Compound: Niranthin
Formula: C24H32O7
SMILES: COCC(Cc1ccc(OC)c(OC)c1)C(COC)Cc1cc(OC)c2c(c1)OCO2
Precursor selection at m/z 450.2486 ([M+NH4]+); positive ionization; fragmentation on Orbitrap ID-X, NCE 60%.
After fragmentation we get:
151.075 100% (C9H11O2+), 165.055 46% (C9H9O3+), 177.091 21% (C11H13O2+),
163.075 16% (C10H11O2+), 146.073 10% (C10H10O+), 131.049 8% (C9H7O+),
107.049 7% (C7H7O+), 103.054 7% (C8H7+), 165.091 6% (C10H13O2+),
121.065 5% (C8H9O+), 161.060 5% (C10H9O2+), 136.052 4% (C8H8O2+),
133.065 4% (C9H9O+), 137.060 4% (C8H9O2+), 175.076 4% (C11H11O2+),
135.080 4% (C9H11O+)
